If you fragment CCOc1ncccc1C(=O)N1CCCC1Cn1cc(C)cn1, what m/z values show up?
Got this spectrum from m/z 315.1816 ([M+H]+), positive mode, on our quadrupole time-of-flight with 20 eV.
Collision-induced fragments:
intense, over 30%:
205.098, 233.130
moderate, 5 to 30%:
150.056, 315.183
faint, up to 5%:
122.024
CCS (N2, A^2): 174.2
